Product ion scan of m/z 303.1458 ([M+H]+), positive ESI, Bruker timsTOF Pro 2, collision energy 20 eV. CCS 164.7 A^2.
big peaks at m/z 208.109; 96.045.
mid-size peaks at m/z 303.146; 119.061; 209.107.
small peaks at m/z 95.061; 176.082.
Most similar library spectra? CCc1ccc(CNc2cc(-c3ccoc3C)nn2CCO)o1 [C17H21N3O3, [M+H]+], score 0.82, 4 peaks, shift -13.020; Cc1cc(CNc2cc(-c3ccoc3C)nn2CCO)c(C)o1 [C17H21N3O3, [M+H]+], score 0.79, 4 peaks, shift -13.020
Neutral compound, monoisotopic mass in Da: 302.1379
Possible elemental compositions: C15H18N4O3 (+2.1 ppm), C14H23ClN2O3 (-4.0 ppm), C12H24F2O4S (+7.2 ppm), C15H21ClF2N2 (+7.9 ppm); 33 CHNOPSFCl formulas within 10 ppm
Which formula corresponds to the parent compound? C15H18N4O3
What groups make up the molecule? amide; methoxy; pyridine; pyrrolidine; imidazole
Structure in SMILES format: COC1CC(c2ncc[nH]2)N(C(=O)COc2cccnc2)C1
Any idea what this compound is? 1-[(4R)-2-(1H-imidazol-2-yl)-4-methoxypyrrolidin-1-yl]-2-(pyridin-3-yloxy)ethan-1-one
